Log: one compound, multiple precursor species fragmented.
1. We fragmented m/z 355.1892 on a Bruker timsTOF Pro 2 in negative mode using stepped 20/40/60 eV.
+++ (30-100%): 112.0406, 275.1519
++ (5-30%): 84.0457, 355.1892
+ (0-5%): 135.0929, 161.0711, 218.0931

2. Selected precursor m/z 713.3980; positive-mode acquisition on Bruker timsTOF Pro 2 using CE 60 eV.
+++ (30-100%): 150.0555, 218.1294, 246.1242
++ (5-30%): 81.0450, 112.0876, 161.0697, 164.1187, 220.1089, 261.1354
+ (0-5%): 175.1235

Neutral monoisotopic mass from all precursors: 356.1965 from 355.1892 as [M-H]-, 356.1954 from 713.3980 as [2M+H]+.
Q: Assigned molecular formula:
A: C18H24N6O2
Q: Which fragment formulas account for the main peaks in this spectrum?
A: from the [M-H]- precursor, 275.1519 C14H19N4O2-, 161.0711 C9H9N2O-, 135.0929 C8H11N2-, 112.0406 C5H6NO2-, 84.0457 C4H6NO-
Q: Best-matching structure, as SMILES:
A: CN(Cc1cc[nH]n1)C(=O)C1CC(=O)N(C2CC2)C1c1cnn(C)c1C
